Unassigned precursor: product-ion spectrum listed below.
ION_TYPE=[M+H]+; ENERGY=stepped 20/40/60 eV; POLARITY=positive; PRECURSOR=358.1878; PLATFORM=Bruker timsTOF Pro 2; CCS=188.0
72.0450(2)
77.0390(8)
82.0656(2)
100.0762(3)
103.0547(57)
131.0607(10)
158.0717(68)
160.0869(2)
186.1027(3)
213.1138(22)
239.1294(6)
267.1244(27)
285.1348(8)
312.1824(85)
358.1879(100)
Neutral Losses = CH2O2 (formic acid (or H2O + CO)) to 312.1824
Formula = C18H23N5O3
Smiles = CN(C)C(=O)C1CCC(C(=O)O)N(Cc2ncn(-c3ccccc3)n2)C1
Name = 5-(dimethylcarbamoyl)-1-[(1-phenyl-1H-1,2,4-triazol-3-yl)methyl]piperidine-2-carboxylic acid
